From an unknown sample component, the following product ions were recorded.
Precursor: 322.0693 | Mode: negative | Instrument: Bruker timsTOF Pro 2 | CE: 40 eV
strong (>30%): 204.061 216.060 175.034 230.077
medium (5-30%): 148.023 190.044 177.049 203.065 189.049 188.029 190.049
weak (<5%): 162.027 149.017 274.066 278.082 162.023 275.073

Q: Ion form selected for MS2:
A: [M-H]-
Q: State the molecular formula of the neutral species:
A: C14H17N3O2S2
Q: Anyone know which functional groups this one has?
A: carboxylic acid, aniline nitrogen, thioether, thiophene, pyrimidine
Q: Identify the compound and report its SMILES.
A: CSCCC(Nc1ncnc2sc3c(c12)CCC3)C(=O)O
